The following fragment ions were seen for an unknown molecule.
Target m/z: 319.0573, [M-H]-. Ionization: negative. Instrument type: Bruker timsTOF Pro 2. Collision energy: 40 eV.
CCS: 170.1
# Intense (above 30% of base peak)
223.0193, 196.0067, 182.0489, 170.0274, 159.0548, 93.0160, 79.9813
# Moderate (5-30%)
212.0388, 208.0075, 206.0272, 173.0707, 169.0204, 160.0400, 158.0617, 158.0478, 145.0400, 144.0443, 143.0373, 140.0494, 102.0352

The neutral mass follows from [M-H]- as 319.0573 + 1.0073 = 320.0646 Da.
10 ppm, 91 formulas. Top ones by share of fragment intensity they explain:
C10H8F4N6O2 +0.3 ppm, 85%
C12H14F2N2O4S +1.1 ppm, 96%
C11H12F3N4O2P -1.3 ppm, 86%
C8H13FN8OS2 +2.5 ppm, 88%
C13H10F2N6S -3.1 ppm, 80%
Flag: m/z 79.9813 has no C8H13FN8OS2-derived formula; C12H14F2N2O4S gives H2NO2S-.
Top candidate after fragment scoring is C12H14F2N2O4S at +1.1 ppm with RDBE 6.
Explaining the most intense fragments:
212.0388 C9H10NO3S-, loss of C3H3F2NO
208.0075 C9H6NO3S-, loss of C3H7F2NO
196.0067 C8H6NO3S-, loss of C4H7F2NO
144.0443 C9H6NO-, loss of C3H7F2NO3S
102.0352 C7H4N-, loss of C5H9F2NO4S
93.0160 C3H3F2O-, loss of C9H10N2O3S
79.9813 H2NO2S-, loss of C12H11F2NO2
Substructure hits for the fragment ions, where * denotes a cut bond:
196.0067 *C(=O)c1cccc(S(N)(=O)=O)c1C
79.9813 *S(N)(=O)=O
Identified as Cc1c(C(=O)N2CC(O)(C(F)F)C2)cccc1S(N)(=O)=O (molecular formula C12H14F2N2O4S).
